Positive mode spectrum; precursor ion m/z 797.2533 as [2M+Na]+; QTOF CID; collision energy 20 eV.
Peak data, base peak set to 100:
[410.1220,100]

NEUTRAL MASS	387.1318
FORMULA	C20H21NO7
PRECURSOR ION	C40H42N2NaO14+
